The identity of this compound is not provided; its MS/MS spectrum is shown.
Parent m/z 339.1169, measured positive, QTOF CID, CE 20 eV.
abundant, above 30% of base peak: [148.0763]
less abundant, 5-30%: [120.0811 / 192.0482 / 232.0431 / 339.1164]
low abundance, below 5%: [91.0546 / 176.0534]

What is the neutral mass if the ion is [M+H]+? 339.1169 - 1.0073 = 338.1096 Da.
Elemental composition C19H18N2O2S (+2.1 ppm, RDBE 12), picked from 80 formulas within 10 ppm.
Main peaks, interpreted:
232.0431 C12H10NO2S+, loss of C7H9N
192.0482 C10H10NOS+, loss of C9H9NO
148.0763 C9H10NO+, loss of C10H9NOS
120.0811 C8H10N+, loss of C11H9NO2S
91.0546 C7H7+, loss of C12H12N2O2S
Fragment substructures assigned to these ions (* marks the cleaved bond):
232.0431 *C(=O)Cn1c(-c2ccc(C)cc2)csc1=O
192.0482 *n1c(-c2ccc(C)cc2)csc1=O
148.0763 *CC(=O)N(C)c1ccccc1
91.0546 *c1ccc(C)cc1
Structure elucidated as Cc1ccc(-c2csc(=O)n2CC(=O)N(C)c2ccccc2)cc1; its formula is C19H18N2O2S.
